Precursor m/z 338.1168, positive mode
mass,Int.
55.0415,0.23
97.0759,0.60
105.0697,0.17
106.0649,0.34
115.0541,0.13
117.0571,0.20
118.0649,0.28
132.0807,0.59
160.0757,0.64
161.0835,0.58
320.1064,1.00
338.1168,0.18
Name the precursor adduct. [M+H]+. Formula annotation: C15H19N3O4S. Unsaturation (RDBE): 8. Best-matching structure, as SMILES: Cc1cnn(C)c1S(=O)(=O)Nc1ccc(CCCC(=O)O)cc1. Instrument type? Orbitrap ID-X. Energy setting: NCE 20/30/60 merged.
